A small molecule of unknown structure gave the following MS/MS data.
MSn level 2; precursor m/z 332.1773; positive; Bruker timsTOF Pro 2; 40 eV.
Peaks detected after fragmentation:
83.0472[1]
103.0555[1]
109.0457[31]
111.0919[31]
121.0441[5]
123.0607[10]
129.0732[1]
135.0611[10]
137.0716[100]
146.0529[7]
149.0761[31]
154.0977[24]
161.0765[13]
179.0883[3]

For [M+H]+ the neutral molecule weighs 332.1773 - 1.0073 = 331.1700.
Mass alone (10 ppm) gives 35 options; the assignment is C18H22FN3O2, error +1.3 ppm, RDBE 9.
Going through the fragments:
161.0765 C11H10F+, loss of C7H13N3O2
154.0977 C7H12N3O+, loss of C11H11FO
149.0761 C10H10F+, loss of C8H13N3O2
135.0611 C9H8F+, loss of C9H15N3O2
123.0607 C8H8F+, loss of C10H15N3O2
111.0919 C6H11N2+, loss of C12H12FNO2
109.0457 C7H6F+, loss of C11H17N3O2; fluorobenzyl
Hence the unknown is Cc1nn(C)c(C)c1C(=O)NC1(c2cccc(F)c2)CCOCC1, corresponding to C18H22FN3O2.
